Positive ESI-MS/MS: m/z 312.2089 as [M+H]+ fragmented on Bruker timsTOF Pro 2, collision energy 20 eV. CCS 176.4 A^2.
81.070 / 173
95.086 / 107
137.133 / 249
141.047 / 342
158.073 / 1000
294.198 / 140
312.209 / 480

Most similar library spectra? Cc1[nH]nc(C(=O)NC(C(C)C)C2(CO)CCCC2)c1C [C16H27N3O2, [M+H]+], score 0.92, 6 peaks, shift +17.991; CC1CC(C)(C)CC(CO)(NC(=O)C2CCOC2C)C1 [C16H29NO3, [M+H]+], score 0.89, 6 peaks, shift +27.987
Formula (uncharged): C16H26FN3O2
Can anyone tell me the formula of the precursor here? C16H27FN3O2+
Molecular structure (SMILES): CC(C)C(NC(=O)c1cnn(CCF)c1)C1(CO)CCCC1
